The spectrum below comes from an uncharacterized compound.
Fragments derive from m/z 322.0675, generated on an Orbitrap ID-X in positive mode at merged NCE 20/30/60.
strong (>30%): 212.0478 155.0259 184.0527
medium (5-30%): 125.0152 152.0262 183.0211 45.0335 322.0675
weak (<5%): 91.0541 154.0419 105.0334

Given [M+H]+, one obtains M = 322.0675 - 1.0073 = 321.0602 Da.
Taking C16H16ClNO2S from the 38 candidates at 5 ppm (+3.7 ppm error, RDBE 9).
Identify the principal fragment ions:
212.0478 C10H11ClNO2+, loss of C6H6S
184.0527 C9H11ClNO+, loss of C7H6OS
183.0211 C9H8ClO2+, loss of C7H9NS
155.0259 C8H8ClO+, loss of C8H9NOS
154.0419 C8H9ClN+, loss of C8H8O2S
152.0262 C8H7ClN+, loss of C8H10O2S
125.0152 C7H6Cl+, loss of C9H11NO2S; chlorobenzyl
91.0541 C7H7+, loss of C9H10ClNO2S; benzyl/tropylium
45.0335 C2H5O+, loss of C14H12ClNOS
Which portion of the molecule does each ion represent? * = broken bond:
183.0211 *C(C(=O)OC)c1ccccc1Cl
155.0259 *C(=O)C(*)c1ccccc1Cl
125.0152 *C(*)c1ccccc1Cl
It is clopidogrel, C16H16ClNO2S; SMILES string c1ccc(C(C(=O)OC)N2CCc3sccc3C2)c(Cl)c1.
Based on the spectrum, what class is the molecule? Carboxylic acids and derivatives / Amino acids, peptides, and analogues
